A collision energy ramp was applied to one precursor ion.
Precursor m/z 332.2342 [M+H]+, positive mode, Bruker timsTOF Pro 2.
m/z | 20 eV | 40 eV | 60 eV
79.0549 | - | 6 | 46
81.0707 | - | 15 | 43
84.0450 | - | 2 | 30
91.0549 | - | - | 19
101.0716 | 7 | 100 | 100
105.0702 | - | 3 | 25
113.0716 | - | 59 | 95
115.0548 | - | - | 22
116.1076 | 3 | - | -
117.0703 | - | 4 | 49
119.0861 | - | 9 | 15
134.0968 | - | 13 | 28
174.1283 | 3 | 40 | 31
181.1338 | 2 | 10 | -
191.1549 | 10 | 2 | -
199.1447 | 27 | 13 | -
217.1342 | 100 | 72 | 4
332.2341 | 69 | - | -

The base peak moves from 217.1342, C13H17N2O+, at the lowest energy to 101.0716, C4H9N2O+, at the highest.
Neutral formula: C19H29N3O2. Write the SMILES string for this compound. CC(CNC(=O)NC(C)C1(CO)CC1)N1CCc2ccccc2C1.
